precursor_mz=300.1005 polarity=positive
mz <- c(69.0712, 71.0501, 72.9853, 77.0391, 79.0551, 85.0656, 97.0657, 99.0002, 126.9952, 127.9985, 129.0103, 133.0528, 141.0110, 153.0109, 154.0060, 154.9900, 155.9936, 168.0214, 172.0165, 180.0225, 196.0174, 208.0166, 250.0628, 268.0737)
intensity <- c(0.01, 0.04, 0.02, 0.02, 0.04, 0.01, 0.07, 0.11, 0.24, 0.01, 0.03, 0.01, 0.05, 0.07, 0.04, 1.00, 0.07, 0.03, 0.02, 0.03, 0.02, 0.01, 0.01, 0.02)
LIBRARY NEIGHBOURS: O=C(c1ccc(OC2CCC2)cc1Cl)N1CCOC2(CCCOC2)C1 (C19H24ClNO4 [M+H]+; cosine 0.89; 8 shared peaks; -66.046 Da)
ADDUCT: [M+H]+
FORMULA: C14H18ClNO4
RDBE: 6
SMILES: COCC(NC(=O)c1ccc(Cl)c(O)c1)C1CCCO1
NAME: 4-chloro-3-hydroxy-N-[2-methoxy-1-(oxolan-2-yl)ethyl]benzamide
INSTRUMENT: Bruker timsTOF Pro 2
COLLISION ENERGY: 40 eV
CCS: 166.4
